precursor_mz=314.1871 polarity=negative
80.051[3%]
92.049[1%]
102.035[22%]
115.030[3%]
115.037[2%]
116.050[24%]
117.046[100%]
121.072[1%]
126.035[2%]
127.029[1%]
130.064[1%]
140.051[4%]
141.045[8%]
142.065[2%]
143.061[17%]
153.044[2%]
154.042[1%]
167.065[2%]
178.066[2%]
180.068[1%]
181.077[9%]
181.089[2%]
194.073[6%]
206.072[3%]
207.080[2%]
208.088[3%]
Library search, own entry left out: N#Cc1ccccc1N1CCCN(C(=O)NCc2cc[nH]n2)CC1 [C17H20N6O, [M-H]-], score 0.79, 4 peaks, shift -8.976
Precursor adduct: [M-H]-
Give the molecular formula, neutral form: C18H25N3O2
Name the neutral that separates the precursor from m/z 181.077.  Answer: C6H15NO2
Anyone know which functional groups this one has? tertiary amine, aniline nitrogen, nitrile, benzene ring, morpholine
Which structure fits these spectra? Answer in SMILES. C1COCCN1C1(CNc2ccc(C#N)cc2)CC(OCC)C1
Instrument: Bruker timsTOF Pro 2
Which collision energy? 60 eV
CCS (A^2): 186.0
